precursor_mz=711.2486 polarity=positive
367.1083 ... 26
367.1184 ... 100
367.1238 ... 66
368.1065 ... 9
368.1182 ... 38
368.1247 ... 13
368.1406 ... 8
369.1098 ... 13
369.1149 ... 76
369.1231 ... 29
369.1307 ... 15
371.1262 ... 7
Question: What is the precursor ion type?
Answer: [2M+Na]+
Question: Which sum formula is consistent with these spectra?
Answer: C19H21ClN2O2
Question: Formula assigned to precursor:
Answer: C38H42Cl2N4NaO4+
Question: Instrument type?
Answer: Bruker timsTOF Pro 2
Question: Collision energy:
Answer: 40 eV
Question: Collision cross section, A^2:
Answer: 241.6
